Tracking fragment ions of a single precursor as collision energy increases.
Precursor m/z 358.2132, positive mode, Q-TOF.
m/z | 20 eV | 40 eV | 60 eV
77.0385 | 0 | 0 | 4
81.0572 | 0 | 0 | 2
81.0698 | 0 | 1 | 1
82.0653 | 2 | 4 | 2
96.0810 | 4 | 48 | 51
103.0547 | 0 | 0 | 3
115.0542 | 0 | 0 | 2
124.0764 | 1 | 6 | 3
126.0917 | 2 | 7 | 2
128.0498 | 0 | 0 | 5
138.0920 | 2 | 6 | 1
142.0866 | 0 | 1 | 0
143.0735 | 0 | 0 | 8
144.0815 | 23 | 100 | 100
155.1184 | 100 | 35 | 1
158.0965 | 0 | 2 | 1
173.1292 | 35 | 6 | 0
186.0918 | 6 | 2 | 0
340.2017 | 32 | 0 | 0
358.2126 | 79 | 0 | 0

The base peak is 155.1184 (C8H15N2O+) when the collision energy is low and 144.0815 (C10H10N+) when it is high.
adduct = [M+H]+
formula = C20H27N3O3
smiles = CNC(=O)CC1(O)CCCN(C(=O)CCc2cn(C)c3ccccc23)C1
